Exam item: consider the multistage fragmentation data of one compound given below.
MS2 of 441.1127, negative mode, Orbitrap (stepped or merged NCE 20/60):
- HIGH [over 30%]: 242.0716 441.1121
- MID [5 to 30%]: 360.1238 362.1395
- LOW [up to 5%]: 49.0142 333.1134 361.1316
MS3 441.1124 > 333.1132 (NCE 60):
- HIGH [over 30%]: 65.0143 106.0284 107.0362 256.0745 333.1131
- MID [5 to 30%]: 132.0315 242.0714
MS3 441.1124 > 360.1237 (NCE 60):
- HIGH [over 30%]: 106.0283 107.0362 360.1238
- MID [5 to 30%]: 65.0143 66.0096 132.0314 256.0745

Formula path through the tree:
C23H17N6O2S- -(H3NO2S)-> C23H14N5-
adduct: [M-H]-
formula: C23H18N6O2S
class: Diazines / Pyrimidines and pyrimidine derivatives
name: CDK2 inhibitor 73
smiles: NS(=O)(=O)c1ccc(Nc2nc(-c3cccc(-c4ccccc4)c3)c3[nH]cnc3n2)cc1
